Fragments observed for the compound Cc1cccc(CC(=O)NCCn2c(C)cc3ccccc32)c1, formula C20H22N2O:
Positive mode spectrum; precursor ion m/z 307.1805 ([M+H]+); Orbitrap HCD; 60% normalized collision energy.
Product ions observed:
105.0695 (100), 176.1070 (28), 44.0493 (14), 132.0805 (13), 158.0962 (4)
